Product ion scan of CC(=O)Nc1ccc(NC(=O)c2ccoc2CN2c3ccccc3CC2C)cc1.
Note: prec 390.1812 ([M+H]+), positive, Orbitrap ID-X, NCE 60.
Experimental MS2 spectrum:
strong (>30%): 118.065 147.055 198.055
medium (5-30%): 81.033 109.028 119.060 132.080 133.088 159.091 169.076 170.060 184.112 187.086 199.063 215.082 240.102
